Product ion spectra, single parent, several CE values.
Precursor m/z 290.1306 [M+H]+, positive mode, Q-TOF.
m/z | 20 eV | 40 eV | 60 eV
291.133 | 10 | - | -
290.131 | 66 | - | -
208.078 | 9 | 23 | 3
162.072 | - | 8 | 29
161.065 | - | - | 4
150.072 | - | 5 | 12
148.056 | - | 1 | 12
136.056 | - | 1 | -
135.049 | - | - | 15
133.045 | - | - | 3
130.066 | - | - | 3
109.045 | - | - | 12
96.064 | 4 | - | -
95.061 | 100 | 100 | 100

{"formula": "C15H16FN3O2", "smiles": "Cn1ccnc1CN1CC(C(=O)O)Cc2cc(F)ccc21"}
